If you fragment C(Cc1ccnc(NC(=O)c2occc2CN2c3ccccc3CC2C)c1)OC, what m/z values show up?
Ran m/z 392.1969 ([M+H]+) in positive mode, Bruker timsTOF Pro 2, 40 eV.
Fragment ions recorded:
259.1085 913 C14H15N2O3+
240.1026 166 C15H14NO2+
231.1137 107 C13H15N2O2+
227.0821 999 C13H11N2O2+
214.0744 98 C12H10N2O2+
212.1079 49 C14H14NO+
199.0839 232
179.0819 142 C9H11N2O2+
153.1028 56 C8H13N2O+
147.0559 110 C8H7N2O+
118.0659 59 C8H8N+
81.0342 89 C5H5O+
